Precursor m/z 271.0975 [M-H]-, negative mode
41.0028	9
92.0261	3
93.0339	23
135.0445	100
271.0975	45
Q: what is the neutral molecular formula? C16H16O4. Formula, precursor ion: C16H15O4-. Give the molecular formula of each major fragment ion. 135.0445 C8H7O2-, 93.0339 C6H5O-, 41.0028 C2HO-. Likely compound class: Linear 1,3-diarylpropanoids. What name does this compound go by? Loureirin C. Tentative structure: COc1cc(O)ccc1CCC(=O)c1ccc(O)cc1. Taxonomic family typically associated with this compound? Asparagaceae. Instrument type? Orbitrap ID-X. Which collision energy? stepped or merged NCE 20/30/60.
